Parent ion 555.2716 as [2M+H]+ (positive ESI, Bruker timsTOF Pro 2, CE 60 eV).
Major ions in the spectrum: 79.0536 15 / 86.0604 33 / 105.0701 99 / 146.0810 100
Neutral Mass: 277.1314
Formula: C15H19NO4
Precursor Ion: C30H39N2O8+
Fragments: 146.0810 C6H12NO3+; 105.0701 C8H9+; 86.0604 C4H8NO+; 79.0536 C6H7+
Smiles: CC(C(=O)N1CCOCC1CC(=O)O)c1ccccc1
